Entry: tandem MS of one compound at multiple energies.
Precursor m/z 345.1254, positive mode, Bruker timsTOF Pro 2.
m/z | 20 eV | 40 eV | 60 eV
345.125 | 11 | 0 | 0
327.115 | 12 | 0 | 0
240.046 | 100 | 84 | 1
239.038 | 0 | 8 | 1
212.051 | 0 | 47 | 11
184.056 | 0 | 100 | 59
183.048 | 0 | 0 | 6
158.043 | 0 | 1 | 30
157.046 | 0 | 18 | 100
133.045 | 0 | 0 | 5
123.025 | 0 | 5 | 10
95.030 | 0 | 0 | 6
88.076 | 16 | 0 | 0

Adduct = [M+H]+
Fragments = 327.115 C18H16FN2O3+; 240.046 C14H7FNO2+; 212.051 C13H7FNO+; 184.056 C12H7FN+; 88.076 C4H10NO+
Formula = C18H17FN2O4
Smiles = CC(CO)(CO)NC(=O)c1ccc2noc(-c3ccc(F)cc3)c2c1
